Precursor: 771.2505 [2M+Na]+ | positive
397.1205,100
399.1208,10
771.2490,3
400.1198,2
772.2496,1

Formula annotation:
C19H22N2O4S
Instrument:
Bruker timsTOF Pro 2
Which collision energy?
20 eV
CCS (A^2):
261.1
